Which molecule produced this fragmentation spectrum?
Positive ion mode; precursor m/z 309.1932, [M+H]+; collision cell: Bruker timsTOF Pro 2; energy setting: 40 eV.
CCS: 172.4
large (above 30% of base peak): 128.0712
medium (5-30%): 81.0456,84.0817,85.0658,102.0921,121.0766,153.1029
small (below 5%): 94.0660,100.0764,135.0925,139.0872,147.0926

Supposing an [M+H]+ ion, M works out to 309.1932 - 1.0073 = 308.1859 Da.
Candidates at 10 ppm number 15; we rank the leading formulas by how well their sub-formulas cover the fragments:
C15H24N4O3 +3.5 ppm, 100%
C9H25N8O2P +6.9 ppm, 90%
C12H25FN4O4 -0.2 ppm, 76%
C13H29N2O4P -1.9 ppm, 76%
C12H28N4O3S -7.4 ppm, 76%
C15H24N4O3 is favoured by the fragmentation data (+3.5 ppm; RDBE 6).
Product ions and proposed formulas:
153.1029 C8H13N2O+, loss of C7H12N2O2
128.0712 C6H10NO2+, loss of C9H15N3O
121.0766 C7H9N2+, loss of C8H16N2O3
85.0658 C5H9O+, loss of C10H16N4O2
84.0817 C5H10N+, loss of C10H15N3O3
Candidate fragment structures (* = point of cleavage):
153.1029 *C1CCCOC1c1cn[nH]c1
128.0712 *C(=O)N1CCCC1CO
84.0817 *CC1CCCN1*
In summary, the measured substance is O=C(NCC1CCCOC1c1cn[nH]c1)N1CCCC1CO, of composition C15H24N4O3.
